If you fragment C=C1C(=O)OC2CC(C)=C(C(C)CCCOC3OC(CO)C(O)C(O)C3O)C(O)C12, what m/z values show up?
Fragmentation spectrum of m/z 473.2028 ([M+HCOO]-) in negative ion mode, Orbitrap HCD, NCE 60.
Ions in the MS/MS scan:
ProductMz = 44.9978, 55.0186, 57.0341, 59.0135, 71.0135, 73.0291, 83.0135, 85.0292, 86.0006, 89.0240, 95.0137, 101.0241, 113.0241, 205.1591, 247.1328
Rel. Int. = 100, 12, 5, 75, 32, 11, 10, 18, 4, 5, 3, 17, 6, 3, 11
annotation = CHO2-, C3H3O-, C3H5O-, C2H3O2-, C3H3O2-, C3H5O2-, C4H3O2-, C4H5O2-, C3H2O3-, C3H5O3-, C5H3O2-, C4H5O3-, C5H5O3-, C14H21O-, C15H19O3-
